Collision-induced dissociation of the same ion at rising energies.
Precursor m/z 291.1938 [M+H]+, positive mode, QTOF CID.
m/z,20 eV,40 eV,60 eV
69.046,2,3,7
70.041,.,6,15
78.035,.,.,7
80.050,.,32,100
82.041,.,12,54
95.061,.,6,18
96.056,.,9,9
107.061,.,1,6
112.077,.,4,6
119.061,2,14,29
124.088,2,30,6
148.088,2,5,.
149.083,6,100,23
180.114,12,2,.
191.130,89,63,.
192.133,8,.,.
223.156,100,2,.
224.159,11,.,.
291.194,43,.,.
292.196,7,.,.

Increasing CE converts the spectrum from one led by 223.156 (C11H19N4O+) to one led by 80.050 (C5H6N+).
1. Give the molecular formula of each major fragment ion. 223.156 C11H19N4O+, 191.130 C10H15N4+, 180.114 C9H14N3O+, 149.083 C7H9N4+, 124.088 C6H10N3+, 119.061 C7H7N2+, 95.061 C5H7N2+, 82.041 C3H4N3+
2. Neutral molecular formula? C14H22N6O
3. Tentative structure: CCCn1ncnc1CN1CC(OC)CC1c1ncc[nH]1
